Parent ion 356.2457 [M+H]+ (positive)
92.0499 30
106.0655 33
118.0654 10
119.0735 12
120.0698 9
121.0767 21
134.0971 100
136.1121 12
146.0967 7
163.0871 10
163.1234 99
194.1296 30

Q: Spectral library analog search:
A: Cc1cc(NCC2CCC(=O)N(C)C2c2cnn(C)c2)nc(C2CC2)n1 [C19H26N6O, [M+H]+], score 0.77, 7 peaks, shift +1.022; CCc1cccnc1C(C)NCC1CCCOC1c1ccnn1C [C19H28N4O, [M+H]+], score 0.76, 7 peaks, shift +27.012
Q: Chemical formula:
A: C20H29N5O
Q: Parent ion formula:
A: C20H30N5O+
Q: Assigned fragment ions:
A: 194.1296 C10H16N3O+, 163.1234 C10H15N2+, 134.0971 C9H12N+, 106.0655 C7H8N+, 92.0499 C6H6N+
Q: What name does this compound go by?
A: (5R,6S)-1-methyl-6-(1-methyl-1H-pyrazol-4-yl)-5-({[1-(pyridin-3-yl)butyl]amino}methyl)piperidin-2-one
Q: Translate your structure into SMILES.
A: N(CC1CCC(=O)N(C)C1c1cnn(C)c1)C(CCC)c1cccnc1
Q: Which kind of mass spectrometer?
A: Bruker timsTOF Pro 2
Q: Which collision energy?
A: 40 eV
Q: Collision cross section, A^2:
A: 187.4
